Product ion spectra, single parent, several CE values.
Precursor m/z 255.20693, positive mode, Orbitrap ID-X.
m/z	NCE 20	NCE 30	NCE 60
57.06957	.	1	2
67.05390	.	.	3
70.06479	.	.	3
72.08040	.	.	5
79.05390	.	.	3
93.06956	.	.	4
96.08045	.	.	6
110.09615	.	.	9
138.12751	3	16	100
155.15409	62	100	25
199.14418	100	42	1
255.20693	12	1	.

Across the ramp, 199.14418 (C10H19N2O2+) is the base peak at the low end and 138.12751 (C9H16N+) at the high end.
How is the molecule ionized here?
[M+H]+
Annotate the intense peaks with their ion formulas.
199.14418 C10H19N2O2+, 155.15409 C9H19N2+, 138.12751 C9H16N+
What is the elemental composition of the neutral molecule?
C14H26N2O2
Can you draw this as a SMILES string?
CC(C)(C)OC(=O)N1CCCCC12CCCNC2
